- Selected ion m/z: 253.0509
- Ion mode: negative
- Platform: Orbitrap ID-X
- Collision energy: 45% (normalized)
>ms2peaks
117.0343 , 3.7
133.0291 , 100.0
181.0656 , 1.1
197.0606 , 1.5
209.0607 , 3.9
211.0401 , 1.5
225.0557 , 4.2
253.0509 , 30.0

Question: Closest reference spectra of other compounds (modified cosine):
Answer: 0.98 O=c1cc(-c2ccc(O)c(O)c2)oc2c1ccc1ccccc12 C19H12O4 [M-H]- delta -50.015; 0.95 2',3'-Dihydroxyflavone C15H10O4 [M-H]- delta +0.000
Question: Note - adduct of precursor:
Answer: [M-H]-
Question: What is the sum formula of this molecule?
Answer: C15H10O4
Question: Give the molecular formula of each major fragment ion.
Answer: 225.0557 C14H9O3-; 209.0607 C14H9O2-; 117.0343 C8H5O-
Question: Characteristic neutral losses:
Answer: CO (carbon monoxide) to 225.0557
Question: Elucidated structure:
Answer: O=c1cc(-c2ccc(O)c(O)c2)oc2ccccc12
Question: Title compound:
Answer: 3',4'-Dihydroxyflavone
